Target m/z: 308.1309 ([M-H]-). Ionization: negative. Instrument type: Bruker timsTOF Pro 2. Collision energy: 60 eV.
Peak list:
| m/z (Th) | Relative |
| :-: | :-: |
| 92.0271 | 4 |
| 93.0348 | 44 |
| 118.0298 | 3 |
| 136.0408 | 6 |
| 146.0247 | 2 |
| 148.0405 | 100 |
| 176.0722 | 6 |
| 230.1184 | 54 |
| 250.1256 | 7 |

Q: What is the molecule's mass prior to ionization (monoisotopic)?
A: 309.1376
Q: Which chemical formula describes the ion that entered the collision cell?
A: C16H19FNO4-
Q: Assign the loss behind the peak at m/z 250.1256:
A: C2H2O2
Q: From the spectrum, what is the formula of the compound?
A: C16H20FNO4
Q: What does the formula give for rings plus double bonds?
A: 7
Q: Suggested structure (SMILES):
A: O=C(O)COc1cccc(C(=O)NCC2CCCC(F)C2)c1
Q: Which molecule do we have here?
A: 2-(3-{[(3-fluorocyclohexyl)methyl]carbamoyl}phenoxy)acetic acid
